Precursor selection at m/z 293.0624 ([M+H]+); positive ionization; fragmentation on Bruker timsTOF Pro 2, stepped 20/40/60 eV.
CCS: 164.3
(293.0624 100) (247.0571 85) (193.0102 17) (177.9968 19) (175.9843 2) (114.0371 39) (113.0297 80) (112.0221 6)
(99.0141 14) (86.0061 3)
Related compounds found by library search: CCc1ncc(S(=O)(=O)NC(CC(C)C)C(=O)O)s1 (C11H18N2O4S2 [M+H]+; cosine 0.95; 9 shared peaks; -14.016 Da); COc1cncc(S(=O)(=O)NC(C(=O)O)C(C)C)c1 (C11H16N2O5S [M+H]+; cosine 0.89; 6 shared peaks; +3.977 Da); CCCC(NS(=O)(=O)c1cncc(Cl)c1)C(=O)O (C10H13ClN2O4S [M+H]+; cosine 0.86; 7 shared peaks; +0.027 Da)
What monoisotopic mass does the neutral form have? 292.0551
Write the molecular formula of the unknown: C10H16N2O4S2
Which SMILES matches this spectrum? CCc1ncc(S(=O)(=O)NC(C(=O)O)C(C)C)s1
Any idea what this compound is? (2S)-2-(2-ethyl-1,3-thiazole-5-sulfonamido)-3-methylbutanoic acid
